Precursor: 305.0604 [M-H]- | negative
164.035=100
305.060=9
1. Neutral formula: C14H14N2O4S
2. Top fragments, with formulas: 164.035 C8H6NO3-
3. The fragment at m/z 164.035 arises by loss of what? C6H7NOS
4. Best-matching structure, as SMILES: O=C(NC(CO)Cc1cncs1)c1ccc2c(c1)OCO2
5. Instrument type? Bruker timsTOF Pro 2
6. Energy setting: 20 eV
7. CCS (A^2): 170.3
